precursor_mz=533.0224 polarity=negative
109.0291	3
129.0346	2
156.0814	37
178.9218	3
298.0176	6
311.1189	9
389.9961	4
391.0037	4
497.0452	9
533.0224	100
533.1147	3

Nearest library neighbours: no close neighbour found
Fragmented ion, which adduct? [M-H]-
Formula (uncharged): C25H18Cl3FN2O4
Losses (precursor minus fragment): ClH (hydrogen chloride) to 497.0452
Functional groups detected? carboxylic acid, benzene ring, indole, aryl chloride
Compound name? Safusidenib
Give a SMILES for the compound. Cc1cn(C(=O)c2c(-c3c(Cl)cc(Cl)cc3Cl)noc2C(C)(C)F)c2cccc(C=CC(=O)O)c12
Instrument: Orbitrap ID-X
CE: merged NCE 20/30/60
